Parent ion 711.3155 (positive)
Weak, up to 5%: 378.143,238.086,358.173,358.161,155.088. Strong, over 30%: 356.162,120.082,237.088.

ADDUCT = [2M+H]+
FORMULA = C19H21N3O4
FRAGMENTS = 356.162 C19H22N3O4+, 238.086 C15H12NO2+, 237.088 C11H13N2O4+, 120.082 C8H10N+
SMILES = Cc1ccc(N2CC(C(=O)N3CC(c4cc(CO)on4)C3)CC2=O)cc1
INSTRUMENT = Bruker timsTOF Pro 2
COLLISION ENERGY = 20/40/60 eV combined
CCS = 262.2
